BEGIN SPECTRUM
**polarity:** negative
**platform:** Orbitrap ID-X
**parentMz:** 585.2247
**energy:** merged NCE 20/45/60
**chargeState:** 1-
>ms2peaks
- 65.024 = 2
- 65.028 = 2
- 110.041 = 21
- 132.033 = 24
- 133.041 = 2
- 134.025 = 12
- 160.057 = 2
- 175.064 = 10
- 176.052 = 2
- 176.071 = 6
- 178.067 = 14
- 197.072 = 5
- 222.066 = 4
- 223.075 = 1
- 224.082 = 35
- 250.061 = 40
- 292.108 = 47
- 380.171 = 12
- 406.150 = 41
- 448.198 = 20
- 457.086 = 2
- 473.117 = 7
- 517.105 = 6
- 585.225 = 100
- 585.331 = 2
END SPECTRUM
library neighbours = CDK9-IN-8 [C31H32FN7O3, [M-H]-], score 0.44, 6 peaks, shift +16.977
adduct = [M-H]-
formula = C31H31FN6O5
fragments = 448.198 C24H26N5O4-; 406.150 C21H20N5O4-; 292.108 C17H14N3O2-; 250.061 C14H8N3O2-; 224.082 C13H10N3O-; 178.067 C10H9FNO-; 134.025 C7H4NO2-; 110.041 C6H5FN-
groups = amide; tertiary amine; benzene ring; pyridine; morpholine; aryl fluoride
name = Tyrosine kinase inhibitor
smiles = O=C(NCCN1CCOCC1)c1cc2c(Oc3ccc(NC(=O)C4(C(=O)Nc5ccc(F)cc5)CC4)cc3)ccnc2[nH]1
